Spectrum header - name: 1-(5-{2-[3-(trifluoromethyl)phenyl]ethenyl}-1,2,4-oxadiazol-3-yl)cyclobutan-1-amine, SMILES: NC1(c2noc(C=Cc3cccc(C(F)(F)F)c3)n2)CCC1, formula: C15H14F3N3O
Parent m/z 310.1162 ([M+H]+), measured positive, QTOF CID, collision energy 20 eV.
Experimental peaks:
MZ=70.066|INT=0.29 = C4H8N+,
MZ=95.061|INT=0.05 = C5H7N2+,
MZ=112.087|INT=0.05 = C5H10N3+,
MZ=171.042|INT=0.03 = C9H6F3+,
MZ=196.057|INT=0.03,
MZ=199.037|INT=0.61,
MZ=216.064|INT=0.04,
MZ=281.089|INT=0.14 = C14H12F3N2O+,
MZ=293.090|INT=1.00 = C15H12F3N2O+,
MZ=310.116|INT=0.10 = C15H15F3N3O+
CCS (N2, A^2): 184.1
